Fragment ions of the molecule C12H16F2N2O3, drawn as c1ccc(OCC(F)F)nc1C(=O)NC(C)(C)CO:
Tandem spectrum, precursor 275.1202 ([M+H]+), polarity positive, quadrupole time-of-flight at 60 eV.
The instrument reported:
big peaks: 93.0215
mid-size peaks: 65.0203 / 65.0265 / 66.0342 / 110.0406 / 158.0419
small peaks: 83.0289 / 84.0245
CCS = 156.7
